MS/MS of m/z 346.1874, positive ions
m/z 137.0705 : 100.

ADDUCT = [M+H]+
FORMULA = C17H23N5O3
FRAGMENTS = 137.0705 C7H9N2O+
GROUPS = amide, methoxy, piperidine, pyrazole
SMILES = c1(OC2CCCN(C(=O)c3c(C)nn(C)c3C)C2)cncc(OC)n1
INSTRUMENT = Orbitrap ID-X
COLLISION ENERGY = NCE 60%
